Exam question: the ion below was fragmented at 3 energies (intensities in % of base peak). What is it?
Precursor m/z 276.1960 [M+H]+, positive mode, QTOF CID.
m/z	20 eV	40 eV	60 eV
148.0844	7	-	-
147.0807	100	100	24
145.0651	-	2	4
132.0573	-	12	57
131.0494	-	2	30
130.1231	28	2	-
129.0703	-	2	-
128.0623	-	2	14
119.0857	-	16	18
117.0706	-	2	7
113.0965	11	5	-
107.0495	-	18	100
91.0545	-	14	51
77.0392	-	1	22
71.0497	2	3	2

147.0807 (C10H11O+) rules the low-energy spectrum, and 107.0495 (C7H7O+) rules the high-energy one.
1. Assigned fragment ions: 147.0807 C10H11O+; 132.0573 C9H8O+; 131.0494 C9H7O+; 130.1231 C7H16NO+; 128.0623 C10H8+; 119.0857 C9H11+; 113.0965 C7H13O+; 107.0495 C7H7O+
2. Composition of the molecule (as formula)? C17H25NO2
3. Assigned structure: CCC(NC1CCCc2ccc(O)cc21)C1CCCO1
